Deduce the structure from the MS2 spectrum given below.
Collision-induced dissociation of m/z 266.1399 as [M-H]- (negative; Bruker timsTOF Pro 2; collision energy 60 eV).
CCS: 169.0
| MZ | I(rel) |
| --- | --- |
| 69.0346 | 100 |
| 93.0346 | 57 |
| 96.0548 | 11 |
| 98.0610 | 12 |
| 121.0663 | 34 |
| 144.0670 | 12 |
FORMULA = C14H21NO4
SMILES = C1(CC(=O)N2CCC(O)(C(=O)O)CC2)=CCCCC1
NAME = 1-[2-(cyclohex-1-en-1-yl)acetyl]-4-hydroxypiperidine-4-carboxylic acid
